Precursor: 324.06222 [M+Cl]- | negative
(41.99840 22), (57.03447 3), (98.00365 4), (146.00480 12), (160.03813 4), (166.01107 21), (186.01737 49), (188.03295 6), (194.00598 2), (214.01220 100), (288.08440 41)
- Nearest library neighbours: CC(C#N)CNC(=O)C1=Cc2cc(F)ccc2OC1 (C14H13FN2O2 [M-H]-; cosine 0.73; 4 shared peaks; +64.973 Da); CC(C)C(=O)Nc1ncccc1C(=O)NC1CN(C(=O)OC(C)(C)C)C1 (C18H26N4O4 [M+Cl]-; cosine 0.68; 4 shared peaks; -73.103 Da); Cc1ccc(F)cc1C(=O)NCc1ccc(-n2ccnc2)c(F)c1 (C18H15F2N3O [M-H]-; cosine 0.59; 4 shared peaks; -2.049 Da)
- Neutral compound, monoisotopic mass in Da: 289.0926
- Possible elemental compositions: C13H14F3NO3 (+0.8 ppm), C11H16F5NS (+1.6 ppm), C11H19N3O2S2 (+3.3 ppm), C8H15ClF3N5O (+3.8 ppm), C9H16N5O4P (-4.1 ppm); 21 CHNOPSFCl formulas within 5 ppm
- Deduce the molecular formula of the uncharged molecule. C13H14F3NO3
- DBE: 6
- Compound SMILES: C(C)(C)(C)OC(=O)Nc1cc(C=O)cc(C(F)(F)F)c1
- Which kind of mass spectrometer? Orbitrap ID-X, MSn scans merged into one pseudo-MS2
- CE: merged NCE 15/20/40/60
